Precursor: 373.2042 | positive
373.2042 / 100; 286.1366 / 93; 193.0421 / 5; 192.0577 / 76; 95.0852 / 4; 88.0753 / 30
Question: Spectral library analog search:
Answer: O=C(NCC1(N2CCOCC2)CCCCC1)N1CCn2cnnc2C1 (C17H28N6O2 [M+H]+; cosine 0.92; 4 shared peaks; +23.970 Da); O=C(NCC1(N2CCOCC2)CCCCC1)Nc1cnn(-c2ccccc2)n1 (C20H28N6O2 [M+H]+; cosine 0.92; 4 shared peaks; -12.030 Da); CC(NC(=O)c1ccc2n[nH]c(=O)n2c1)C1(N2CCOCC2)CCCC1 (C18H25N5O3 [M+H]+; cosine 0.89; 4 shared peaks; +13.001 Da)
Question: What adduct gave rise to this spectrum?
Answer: [M+H]+
Question: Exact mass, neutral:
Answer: 372.1973
Question: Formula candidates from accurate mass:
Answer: C11H28N6O8 (+0.2 ppm), C17H26F2N4O3 (-1.0 ppm), C16H30F2O7 (+2.6 ppm), C10H26F2N10OS (-2.8 ppm), C10H23F3N10O2 (+3.1 ppm); 31 CHNOPSFCl formulas within 5 ppm
Question: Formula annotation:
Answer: C17H26F2N4O3
Question: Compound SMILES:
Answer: Cn1nc(C(=O)NCC2(N3CCOCC3)CCCCC2)cc1OC(F)F
Question: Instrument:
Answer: Orbitrap ID-X
Question: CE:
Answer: NCE 20
